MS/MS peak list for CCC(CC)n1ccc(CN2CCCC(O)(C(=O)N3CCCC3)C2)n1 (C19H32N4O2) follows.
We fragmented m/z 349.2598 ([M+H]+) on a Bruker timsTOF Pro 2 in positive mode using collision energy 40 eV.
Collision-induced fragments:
81.046 <1.00> "C4H5N2+" | 83.061 <0.03> "C4H7N2+" | 95.061 <0.05> "C5H7N2+" | 98.061 <0.02> "C5H8NO+"
109.077 <0.08> "C6H9N2+" | 151.124 <0.81> "C9H15N2+" | 250.192 <0.02> "C14H24N3O+" | 349.261 <0.05> "C19H33N4O2+"
Ion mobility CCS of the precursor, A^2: 187.6
